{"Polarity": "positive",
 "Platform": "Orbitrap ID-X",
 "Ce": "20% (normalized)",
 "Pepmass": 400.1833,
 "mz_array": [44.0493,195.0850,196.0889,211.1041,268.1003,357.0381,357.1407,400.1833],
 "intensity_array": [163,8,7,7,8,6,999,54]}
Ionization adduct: [M+H]+
Possible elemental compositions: C22H23F2N3O2 (+0.5 ppm), C12H30ClN9S2 (+1.5 ppm), C15H20F3N9O (+4.3 ppm), C14H27F6N3OS (-4.7 ppm), C17H26FN5O3S (+5.0 ppm); 50 CHNOPSFCl formulas within 5 ppm
Composition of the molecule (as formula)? C22H23F2N3O2
Q: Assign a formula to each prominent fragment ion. 357.1407 C20H19F2N2O2+, 44.0493 C2H6N+
Write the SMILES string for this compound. O=C(C1CN(C)C(=O)c2ccccc21)N1CCCN(c2ccc(F)c(F)c2)CC1
